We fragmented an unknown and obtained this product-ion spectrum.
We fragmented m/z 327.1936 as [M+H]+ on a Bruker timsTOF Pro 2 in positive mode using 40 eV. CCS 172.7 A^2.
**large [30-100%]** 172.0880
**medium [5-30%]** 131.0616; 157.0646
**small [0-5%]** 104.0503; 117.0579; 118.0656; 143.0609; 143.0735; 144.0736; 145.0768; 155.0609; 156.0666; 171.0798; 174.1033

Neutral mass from [M+H]+: 327.1936 - 1.0073 = 326.1863 Da.
Of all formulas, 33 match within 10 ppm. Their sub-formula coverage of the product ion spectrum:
C16H26F4O2 -1.7 ppm, 81%
C17H22N6O +2.5 ppm, 96%
C9H26N8O3S +4.5 ppm, 83%
C21H26O3 -5.7 ppm, 81%
The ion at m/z 174.1033 discriminates the candidates: C17H22N6O gives C10H12N3+, while C9H26N8O3S offers no subformula.
C17H22N6O (+2.5 ppm, RDBE 10) gives the best fit to the product ions.
The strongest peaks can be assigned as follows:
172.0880 C10H10N3+, loss of C7H13N3O
131.0616 C8H7N2+, loss of C9H16N4O
Cleaved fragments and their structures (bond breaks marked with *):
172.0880 *Cc1cn(C)nc1-c1ccncc1
The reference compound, CN1C(=O)NC2CN(Cc3cn(C)nc3-c3ccncc3)CCC21, has the formula C17H22N6O.
Isomers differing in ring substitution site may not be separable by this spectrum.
